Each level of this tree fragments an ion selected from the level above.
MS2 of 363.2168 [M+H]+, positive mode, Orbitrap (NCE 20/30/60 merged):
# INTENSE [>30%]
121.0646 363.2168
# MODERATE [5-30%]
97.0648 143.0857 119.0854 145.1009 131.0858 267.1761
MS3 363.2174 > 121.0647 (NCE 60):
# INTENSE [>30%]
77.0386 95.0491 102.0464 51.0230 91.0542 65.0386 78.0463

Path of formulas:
C21H31O5+ -(C13H22O4)-> C8H9O+
Question: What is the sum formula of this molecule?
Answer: C21H30O5
Question: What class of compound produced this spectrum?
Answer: Hydroxysteroids
Question: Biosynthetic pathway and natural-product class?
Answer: Terpenoids / Steroids
Question: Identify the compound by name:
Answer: hydrocortisone
Question: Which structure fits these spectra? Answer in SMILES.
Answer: CC12CCC(=O)C=C1CCC1C2C(O)CC2(C)C1CCC2(O)C(=O)CO
Question: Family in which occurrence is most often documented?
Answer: Hominidae
